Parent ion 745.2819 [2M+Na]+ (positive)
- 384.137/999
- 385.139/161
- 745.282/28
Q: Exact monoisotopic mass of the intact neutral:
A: 361.1460
Q: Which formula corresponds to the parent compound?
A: C18H23N3O3S
Q: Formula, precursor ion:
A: C36H46N6NaO6S2+
Q: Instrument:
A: Bruker timsTOF Pro 2
Q: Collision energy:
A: 20 eV
Q: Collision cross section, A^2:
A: 264.6
